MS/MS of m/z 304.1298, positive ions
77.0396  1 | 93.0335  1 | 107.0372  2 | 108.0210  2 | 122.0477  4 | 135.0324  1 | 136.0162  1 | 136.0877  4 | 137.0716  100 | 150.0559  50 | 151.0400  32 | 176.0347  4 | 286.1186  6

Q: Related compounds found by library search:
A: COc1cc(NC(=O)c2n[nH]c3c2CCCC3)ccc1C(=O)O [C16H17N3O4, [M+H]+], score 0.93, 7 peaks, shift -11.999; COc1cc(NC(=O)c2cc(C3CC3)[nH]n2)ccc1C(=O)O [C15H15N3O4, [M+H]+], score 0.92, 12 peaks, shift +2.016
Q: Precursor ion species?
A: [M+H]+
Q: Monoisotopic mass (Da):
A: 303.1219
Q: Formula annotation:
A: C15H17N3O4
Q: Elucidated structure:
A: COc1cc(NC(=O)c2cc(C(C)C)[nH]n2)ccc1C(=O)O
Q: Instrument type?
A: Bruker timsTOF Pro 2
Q: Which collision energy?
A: 40 eV
Q: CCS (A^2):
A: 175.8
